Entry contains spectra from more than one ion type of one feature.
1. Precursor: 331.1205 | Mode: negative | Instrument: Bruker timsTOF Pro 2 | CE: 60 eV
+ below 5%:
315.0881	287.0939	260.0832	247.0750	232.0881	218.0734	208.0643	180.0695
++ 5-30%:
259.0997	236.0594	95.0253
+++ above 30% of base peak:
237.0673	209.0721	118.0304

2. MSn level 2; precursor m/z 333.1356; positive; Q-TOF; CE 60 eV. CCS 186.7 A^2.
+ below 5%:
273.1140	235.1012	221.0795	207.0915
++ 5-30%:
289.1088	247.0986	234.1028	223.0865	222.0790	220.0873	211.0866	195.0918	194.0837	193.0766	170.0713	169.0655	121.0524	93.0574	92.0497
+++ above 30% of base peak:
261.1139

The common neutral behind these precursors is 332.1278 from 331.1205 as [M-H]-; 332.1283 from 333.1356 as [M+H]+.
FORMULA: C19H16N4O2
FRAGMENTS: from the [M-H]- precursor, 259.0997 C16H11N4-; 237.0673 C14H9N2O2-; 236.0594 C14H8N2O2-; 209.0721 C13H9N2O-; 95.0253 C4H3N2O-
SMILES: COc1cc2nc(-c3ccc(Oc4cnccn4)cc3)[nH]c2cc1C
